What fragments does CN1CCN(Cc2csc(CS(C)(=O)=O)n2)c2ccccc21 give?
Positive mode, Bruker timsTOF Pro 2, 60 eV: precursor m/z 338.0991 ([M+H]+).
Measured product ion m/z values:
# > 30 %
133.077 / 147.092 / 148.100
# 5–30 %
92.050 / 106.065 / 118.066 / 119.061 / 120.081 / 131.061 / 132.069 / 145.077 / 146.084
# ≤ 5 %
70.996 / 77.039 / 104.050 / 185.108
Collision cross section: 166.9
